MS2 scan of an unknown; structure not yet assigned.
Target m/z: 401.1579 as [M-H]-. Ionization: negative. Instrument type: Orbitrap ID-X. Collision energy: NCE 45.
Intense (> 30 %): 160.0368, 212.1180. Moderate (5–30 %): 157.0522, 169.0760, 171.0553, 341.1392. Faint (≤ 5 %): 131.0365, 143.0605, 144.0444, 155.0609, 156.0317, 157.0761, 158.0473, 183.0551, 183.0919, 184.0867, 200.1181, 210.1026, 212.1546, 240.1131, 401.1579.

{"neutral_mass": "402.1667", "formula": "C21H21F3N4O", "rdbe": "12", "smiles": "c1cccc(NC(=O)CN2CCC(c3nc4ccccc4[nH]3)CC2)c1C(F)(F)F"}
